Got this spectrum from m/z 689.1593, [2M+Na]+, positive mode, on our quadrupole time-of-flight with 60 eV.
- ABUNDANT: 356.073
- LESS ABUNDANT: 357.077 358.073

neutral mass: 333.0846
formula: C14H17F2NO4S
